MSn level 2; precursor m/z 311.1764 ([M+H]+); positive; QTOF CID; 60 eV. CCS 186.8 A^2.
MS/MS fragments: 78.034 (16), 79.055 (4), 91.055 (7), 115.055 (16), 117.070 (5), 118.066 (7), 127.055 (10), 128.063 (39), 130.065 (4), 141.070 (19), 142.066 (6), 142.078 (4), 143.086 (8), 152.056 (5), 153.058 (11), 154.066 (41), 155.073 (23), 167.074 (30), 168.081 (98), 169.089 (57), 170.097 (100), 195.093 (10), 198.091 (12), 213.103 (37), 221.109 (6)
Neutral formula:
C19H22N2O2
Structure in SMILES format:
Cc1cccc(-c2cncc(C(=O)NC3CCCCC3O)c2)c1
Can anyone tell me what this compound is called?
N-[(1S,2S)-2-hydroxycyclohexyl]-5-(3-methylphenyl)pyridine-3-carboxamide
